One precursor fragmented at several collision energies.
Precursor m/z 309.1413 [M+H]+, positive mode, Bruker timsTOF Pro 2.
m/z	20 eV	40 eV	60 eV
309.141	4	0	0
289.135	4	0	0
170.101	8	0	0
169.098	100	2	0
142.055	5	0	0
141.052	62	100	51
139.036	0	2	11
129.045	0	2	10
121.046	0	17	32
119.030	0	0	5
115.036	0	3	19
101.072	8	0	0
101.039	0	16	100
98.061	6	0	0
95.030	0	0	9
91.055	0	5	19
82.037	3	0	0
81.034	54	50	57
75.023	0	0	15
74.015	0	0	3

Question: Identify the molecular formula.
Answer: C16H18F2N2O2
Question: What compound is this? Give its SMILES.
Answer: CC(c1ccc(F)c(F)c1)N(C)CC(=O)NCc1ccco1
Question: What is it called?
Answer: 2-{[1-(3,4-difluorophenyl)ethyl](methyl)amino}-N-[(furan-2-yl)methyl]acetamide
